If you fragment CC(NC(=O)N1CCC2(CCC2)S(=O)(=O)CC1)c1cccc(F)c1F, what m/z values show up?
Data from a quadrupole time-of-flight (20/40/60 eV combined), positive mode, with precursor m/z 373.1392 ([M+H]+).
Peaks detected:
82.066 22
104.017 78
110.028 23
122.028 222
141.052 76
190.090 999
216.069 30
233.096 46
Collision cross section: 178.0
